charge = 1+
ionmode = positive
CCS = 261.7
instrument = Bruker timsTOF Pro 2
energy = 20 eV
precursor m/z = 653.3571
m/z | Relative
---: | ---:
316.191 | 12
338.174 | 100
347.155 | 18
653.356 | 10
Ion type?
[2M+Na]+
Molecular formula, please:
C19H25NO3
Label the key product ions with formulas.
338.174 C19H25NNaO3+
